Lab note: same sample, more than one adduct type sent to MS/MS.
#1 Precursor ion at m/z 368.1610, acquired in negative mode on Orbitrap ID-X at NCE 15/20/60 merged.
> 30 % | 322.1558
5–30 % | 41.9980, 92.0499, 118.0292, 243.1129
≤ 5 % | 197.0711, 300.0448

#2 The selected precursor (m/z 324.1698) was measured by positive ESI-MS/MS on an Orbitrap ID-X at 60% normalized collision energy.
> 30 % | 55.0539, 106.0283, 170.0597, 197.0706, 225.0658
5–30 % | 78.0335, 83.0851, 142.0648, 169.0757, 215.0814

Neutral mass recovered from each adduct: 323.1628 from 368.1610 as [M+HCOO]-; 323.1625 from 324.1698 as [M+H]+.
{"formula": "C19H21N3O2", "fragments": "from the [M+H]+ precursor, 225.0658 C13H9N2O2+, 197.0706 C12H9N2O+, 170.0597 C11H8NO+, 106.0283 C6H4NO+, 55.0539 C4H7+", "smiles": "O=C(Nc1cccc(C(=O)NC2CCCCC2)c1)c1cccnc1"}
